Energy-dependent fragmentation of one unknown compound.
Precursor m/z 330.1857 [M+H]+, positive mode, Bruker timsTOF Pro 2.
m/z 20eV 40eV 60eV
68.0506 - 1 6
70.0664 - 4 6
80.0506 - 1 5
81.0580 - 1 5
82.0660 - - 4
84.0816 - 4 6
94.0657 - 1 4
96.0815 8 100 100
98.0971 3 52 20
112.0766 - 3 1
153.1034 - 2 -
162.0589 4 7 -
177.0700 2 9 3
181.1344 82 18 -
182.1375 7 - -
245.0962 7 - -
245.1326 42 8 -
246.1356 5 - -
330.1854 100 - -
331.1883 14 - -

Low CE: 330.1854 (C15H28N3O3S+) most intense. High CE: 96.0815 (C6H10N+) most intense.
1. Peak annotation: 245.1326 C11H21N2O2S+, 181.1344 C10H17N2O+, 98.0971 C6H12N+, 96.0815 C6H10N+
2. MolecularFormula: C15H27N3O3S
3. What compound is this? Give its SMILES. C1(NC(=O)CN2CCCC(S(=O)(=O)NC3CCCC3)C2)CC1
4. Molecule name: 2-[3-(cyclopentylsulfamoyl)piperidin-1-yl]-N-cyclopropylacetamide
